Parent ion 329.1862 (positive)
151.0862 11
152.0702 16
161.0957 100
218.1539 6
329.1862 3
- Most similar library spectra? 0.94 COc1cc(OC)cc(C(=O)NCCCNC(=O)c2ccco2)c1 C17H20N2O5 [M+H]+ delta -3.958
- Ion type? [M+H]+
- Which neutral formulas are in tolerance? C19H24N2O3 (+0.7 ppm), C17H26F2N2S (+1.4 ppm), C13H30Cl2N4O (-2.3 ppm), C16H28ClF3O (+2.6 ppm), C14H24F4N2O2 (+4.7 ppm); 20 CHNOPSFCl formulas within 5 ppm
- Formula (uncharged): C19H24N2O3
- Which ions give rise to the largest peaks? 218.1539 C14H20NO+, 161.0957 C11H13O+, 152.0702 C8H10NO2+, 151.0862 C8H11N2O+
- Canonical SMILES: c1cc(C(=O)NCCCNC(=O)c2ccco2)ccc1C(C)(C)C
- MS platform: Orbitrap ID-X
- Which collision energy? NCE 30%
